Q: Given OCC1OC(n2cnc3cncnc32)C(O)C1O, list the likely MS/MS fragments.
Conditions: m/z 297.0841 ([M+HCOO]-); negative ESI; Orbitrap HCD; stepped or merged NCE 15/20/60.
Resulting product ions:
strong (>30%): 119.0356 [C4H7O4-]
medium (5-30%): 44.9977 251.0778 [C10H11N4O4-]
weak (<5%): 297.0834
